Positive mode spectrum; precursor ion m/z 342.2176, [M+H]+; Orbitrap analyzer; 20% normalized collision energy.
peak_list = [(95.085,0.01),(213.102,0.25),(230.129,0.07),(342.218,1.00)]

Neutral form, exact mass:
341.2103
Proposed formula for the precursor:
C20H28N3O2+
Identify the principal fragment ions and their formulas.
230.129 C13H16N3O+, 213.102 C13H13N2O+
Give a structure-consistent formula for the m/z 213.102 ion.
C13H13N2O+
What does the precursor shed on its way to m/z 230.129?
C7H12O
Which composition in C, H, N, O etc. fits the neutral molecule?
C20H27N3O2
What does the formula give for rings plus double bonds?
9
Functional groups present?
amide; alcohol; benzene ring
Translate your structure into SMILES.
CCc1nc2ccc(C(=O)NC3CCC(CO)CC3)cc2nc1CC
Known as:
2,3-diethyl-N-[(1s,4s)-4-(hydroxymethyl)cyclohexyl]quinoxaline-6-carboxamide
